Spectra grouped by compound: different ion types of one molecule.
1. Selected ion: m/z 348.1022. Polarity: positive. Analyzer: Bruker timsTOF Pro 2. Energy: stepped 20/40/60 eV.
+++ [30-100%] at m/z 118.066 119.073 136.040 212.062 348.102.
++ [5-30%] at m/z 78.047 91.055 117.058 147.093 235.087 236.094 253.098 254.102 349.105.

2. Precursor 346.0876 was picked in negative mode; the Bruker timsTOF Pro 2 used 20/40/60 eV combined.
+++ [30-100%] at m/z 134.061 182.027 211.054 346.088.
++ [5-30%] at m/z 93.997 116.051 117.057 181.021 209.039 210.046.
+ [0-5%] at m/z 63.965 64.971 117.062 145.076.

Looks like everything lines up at 347.0949 from 348.1022 as [M+H]+, 347.0949 from 346.0876 as [M-H]- neutral.
{"formula": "C16H17N3O4S", "fragments": "from the [M+H]+ precursor, 253.098 C15H13N2O2+, 212.062 C9H12N2O2S+, 136.040 C7H6NO2+, 118.066 C8H8N+, 117.058 C8H7N+", "smiles": "CNS(=O)(=O)c1ccc2c(c1)N(Cc1ccccc1[N+](=O)[O-])CC2"}
